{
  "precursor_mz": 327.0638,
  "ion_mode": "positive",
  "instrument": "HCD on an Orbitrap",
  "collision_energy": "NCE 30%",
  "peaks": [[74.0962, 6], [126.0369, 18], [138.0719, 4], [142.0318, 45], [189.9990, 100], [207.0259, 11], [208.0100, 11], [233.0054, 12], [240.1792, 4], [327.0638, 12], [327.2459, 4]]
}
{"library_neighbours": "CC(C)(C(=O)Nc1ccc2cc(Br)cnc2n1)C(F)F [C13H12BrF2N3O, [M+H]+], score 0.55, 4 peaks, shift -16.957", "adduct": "[M+H]+", "formula": "C11H16F2N2O3S2", "rdbe": "4", "smiles": "c1(C)ncsc1CCS(=O)(=O)NC(=O)C(C)C(C)(F)F"}
